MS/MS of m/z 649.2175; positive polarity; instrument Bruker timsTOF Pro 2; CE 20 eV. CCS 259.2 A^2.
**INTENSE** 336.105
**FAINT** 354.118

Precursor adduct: [2M+Na]+
Give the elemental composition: C13H14F3N5O
Annotate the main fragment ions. 336.105 C13H14F3N5NaO+
